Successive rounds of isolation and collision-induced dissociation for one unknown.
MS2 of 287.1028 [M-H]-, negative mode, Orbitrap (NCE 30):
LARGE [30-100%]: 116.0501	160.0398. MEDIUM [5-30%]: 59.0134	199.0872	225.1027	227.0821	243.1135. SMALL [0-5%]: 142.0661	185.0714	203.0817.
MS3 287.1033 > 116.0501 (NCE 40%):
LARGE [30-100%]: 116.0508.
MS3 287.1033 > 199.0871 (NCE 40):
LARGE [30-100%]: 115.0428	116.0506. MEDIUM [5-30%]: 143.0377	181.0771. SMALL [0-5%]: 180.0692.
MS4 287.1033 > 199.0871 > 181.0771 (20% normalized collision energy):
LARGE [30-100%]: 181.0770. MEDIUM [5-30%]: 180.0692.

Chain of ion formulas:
C15H15N2O4- -(C7H9NO4)-> C8H6N-
C15H15N2O4- -(C3H4O3)-> C12H11N2O- -(H2O)-> C12H9N2-
Question: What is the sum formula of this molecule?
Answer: C15H16N2O4
Question: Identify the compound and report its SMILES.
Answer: O=C(O)CC1CN(C(=O)c2cc3ccccc3[nH]2)CCO1
